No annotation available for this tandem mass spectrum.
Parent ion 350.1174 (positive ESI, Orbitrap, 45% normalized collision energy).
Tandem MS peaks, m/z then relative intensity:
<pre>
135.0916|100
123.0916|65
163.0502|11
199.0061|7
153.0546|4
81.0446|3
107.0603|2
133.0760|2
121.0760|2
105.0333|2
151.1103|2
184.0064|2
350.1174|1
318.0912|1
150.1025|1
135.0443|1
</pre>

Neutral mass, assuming [M+H]+: 350.1174 - 1.0073 = 349.1101 Da.
Against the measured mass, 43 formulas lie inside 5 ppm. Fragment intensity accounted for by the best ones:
C16H19N3O4S +1.4 ppm, 100%
C13H20FN3O5S -1.9 ppm, 100%
C11H14F3N7O3 -2.6 ppm, 100%
C12H18F2N5O3P -4.0 ppm, 99%
Spectrum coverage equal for C16H19N3O4S and C11H14F3N7O3. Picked C16H19N3O4S, +1.4 ppm, RDBE 9.
Peak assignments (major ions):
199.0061 C8H7O4S+, loss of C8H13N3
135.0916 C8H11N2+, loss of C8H9NO4S
123.0916 C7H11N2+, loss of C9H9NO4S
81.0446 C4H5N2+, loss of C12H15NO4S
Observed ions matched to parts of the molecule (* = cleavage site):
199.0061 *S(=O)(=O)c1ccc(C(=O)OC)cc1
135.0916 *Cc1cnn2c1CCCC2
123.0916 *c1cnn2c1CCCC2
Assigned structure COC(=O)c1ccc(S(=O)(=O)NCc2cnn3c2CCCC3)cc1; molecular formula C16H19N3O4S.
